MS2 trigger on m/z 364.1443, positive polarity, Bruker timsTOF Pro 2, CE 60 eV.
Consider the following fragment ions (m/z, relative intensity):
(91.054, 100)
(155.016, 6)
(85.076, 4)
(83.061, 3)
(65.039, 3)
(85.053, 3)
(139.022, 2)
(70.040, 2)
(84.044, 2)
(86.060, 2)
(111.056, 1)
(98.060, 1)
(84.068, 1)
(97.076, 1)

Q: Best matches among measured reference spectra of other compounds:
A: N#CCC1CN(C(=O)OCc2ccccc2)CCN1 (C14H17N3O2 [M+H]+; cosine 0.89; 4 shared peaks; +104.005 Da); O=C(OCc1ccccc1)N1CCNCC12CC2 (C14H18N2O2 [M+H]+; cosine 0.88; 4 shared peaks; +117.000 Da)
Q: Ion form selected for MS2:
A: [M+H]+
Q: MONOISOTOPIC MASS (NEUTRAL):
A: 363.1365
Q: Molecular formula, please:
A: C16H21N5O3S
Q: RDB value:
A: 9
Q: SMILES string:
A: O=C(CCn1cncn1)N1CCN(S(=O)(=O)c2ccc(C)cc2)CC1
